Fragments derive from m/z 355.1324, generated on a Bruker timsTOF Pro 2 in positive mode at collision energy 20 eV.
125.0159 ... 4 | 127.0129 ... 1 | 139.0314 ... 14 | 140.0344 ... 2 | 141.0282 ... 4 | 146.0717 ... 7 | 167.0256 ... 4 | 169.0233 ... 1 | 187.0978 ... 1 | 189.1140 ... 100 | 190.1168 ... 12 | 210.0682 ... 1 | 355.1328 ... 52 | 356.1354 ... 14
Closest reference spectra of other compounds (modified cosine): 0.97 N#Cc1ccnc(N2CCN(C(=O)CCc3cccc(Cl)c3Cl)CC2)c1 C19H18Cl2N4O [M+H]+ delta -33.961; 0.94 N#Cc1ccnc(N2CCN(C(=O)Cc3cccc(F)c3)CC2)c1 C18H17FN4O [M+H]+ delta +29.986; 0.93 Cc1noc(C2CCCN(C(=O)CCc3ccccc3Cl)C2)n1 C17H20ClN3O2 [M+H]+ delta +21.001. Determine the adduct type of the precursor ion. [M+H]+. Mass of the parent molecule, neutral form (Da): 354.1247. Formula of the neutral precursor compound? C19H19ClN4O. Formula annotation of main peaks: 189.1140 C10H13N4+, 167.0256 C9H8ClO+, 146.0717 C8H8N3+, 139.0314 C8H8Cl+, 125.0159 C7H6Cl+. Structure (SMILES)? N#Cc1ccnc(N2CCN(C(=O)CCc3ccc(Cl)cc3)CC2)c1.
